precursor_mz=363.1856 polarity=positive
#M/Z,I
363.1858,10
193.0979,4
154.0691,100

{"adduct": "[M+H]+", "formula": "C18H26N4O2S", "fragments": "193.0979 C10H13N2O2+, 154.0691 C8H12NS+", "smiles": "Cc1nc(C(C)(C)NC(=O)c2cnn(C3CCOCC3)c2C)sc1C", "instrument": "Bruker timsTOF Pro 2", "collision_energy": "20 eV", "ccs": "195.9"}
